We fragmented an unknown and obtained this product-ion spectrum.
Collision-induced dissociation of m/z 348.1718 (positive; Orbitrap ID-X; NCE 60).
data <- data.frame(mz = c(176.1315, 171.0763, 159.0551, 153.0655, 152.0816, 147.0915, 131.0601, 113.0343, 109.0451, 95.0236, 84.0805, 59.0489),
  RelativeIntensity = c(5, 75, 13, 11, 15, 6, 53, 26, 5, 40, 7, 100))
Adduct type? [M+H]+. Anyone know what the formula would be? C18H22FN3O3. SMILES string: COCCn1ccc(C(=O)N2CCOC(c3cccc(F)c3)C2C)n1.
